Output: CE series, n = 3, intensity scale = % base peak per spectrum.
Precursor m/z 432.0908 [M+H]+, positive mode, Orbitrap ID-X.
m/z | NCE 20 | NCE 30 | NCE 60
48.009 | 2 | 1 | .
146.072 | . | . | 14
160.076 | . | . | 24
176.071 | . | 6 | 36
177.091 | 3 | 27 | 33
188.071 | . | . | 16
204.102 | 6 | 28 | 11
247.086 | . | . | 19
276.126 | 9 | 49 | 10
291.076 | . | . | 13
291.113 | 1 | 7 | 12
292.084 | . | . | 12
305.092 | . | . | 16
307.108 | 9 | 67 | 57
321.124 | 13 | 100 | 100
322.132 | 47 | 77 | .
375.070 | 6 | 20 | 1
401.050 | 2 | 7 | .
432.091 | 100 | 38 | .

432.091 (C20H23BrN3O3+) dominates at low energy and 321.124 (C19H17N2O3+) at high energy.
Fragments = 375.070 C18H20BrN2O2+, 322.132 C19H18N2O3+, 321.124 C19H17N2O3+, 307.108 C18H15N2O3+, 305.092 C18H13N2O3+, 292.084 C17H12N2O3+, 291.113 C18H15N2O2+, 291.076 C17H11N2O3+
Formula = C20H22BrN3O3
Smiles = CNC(=O)N1N=C(c2ccc(Br)cc2)c2cc(OC)c(OC)cc2CC1C
